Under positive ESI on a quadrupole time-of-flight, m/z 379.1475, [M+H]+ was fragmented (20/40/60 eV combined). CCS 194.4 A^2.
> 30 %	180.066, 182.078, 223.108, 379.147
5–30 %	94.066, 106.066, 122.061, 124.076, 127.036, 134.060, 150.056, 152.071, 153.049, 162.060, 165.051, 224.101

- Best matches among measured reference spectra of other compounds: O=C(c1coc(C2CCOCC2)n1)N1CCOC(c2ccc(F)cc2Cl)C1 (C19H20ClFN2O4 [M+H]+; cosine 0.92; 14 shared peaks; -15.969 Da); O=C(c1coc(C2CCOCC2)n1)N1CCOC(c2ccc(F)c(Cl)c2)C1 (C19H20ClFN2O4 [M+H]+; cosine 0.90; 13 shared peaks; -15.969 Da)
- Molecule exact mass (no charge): 378.1391
- Predicted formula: C19H20F2N2O4
- Formula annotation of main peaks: 182.078 C10H10F2N+, 180.066 C9H10NO3+, 165.051 C10H7F2+, 153.049 C9H7F2+, 152.071 C8H10NO2+, 134.060 C8H8NO+, 127.036 C7H5F2+, 122.061 C7H8NO+
- Annotated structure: O=C(c1coc(C2CCOCC2)n1)N1CCOC(c2ccc(F)c(F)c2)C1
- Common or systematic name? 2-(3,4-difluorophenyl)-4-[2-(oxan-4-yl)-1,3-oxazole-4-carbonyl]morpholine
